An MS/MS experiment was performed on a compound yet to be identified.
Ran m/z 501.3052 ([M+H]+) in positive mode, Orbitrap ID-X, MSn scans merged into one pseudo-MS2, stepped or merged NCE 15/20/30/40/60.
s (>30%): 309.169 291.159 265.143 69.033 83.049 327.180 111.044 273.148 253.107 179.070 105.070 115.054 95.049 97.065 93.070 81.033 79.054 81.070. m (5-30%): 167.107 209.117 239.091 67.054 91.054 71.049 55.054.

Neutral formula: C26H44O9. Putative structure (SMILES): CC(=CC(=O)OCCCCCCCCC(=O)O)CC1OCC(CC2OC2C(C)C(C)O)C(O)C1O. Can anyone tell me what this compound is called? Mupirocin.
